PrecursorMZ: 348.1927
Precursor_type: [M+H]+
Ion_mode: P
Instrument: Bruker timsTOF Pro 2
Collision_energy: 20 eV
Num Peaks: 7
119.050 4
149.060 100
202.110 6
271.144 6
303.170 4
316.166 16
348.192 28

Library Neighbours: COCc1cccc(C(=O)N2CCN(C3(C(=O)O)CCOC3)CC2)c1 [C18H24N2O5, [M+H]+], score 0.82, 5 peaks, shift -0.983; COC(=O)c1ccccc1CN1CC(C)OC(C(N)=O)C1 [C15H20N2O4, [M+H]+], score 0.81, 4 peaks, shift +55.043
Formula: C18H25N3O4
Fragments: 316.166 C17H22N3O3+, 271.144 C16H19N2O2+, 202.110 C12H14N2O+, 149.060 C9H9O2+, 119.050 C8H7O+
Neutral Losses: CH4O (methanol) to 316.166
Smiles: COCc1ccccc1C(=O)N1CCN(C2(C(N)=O)CCOC2)CC1
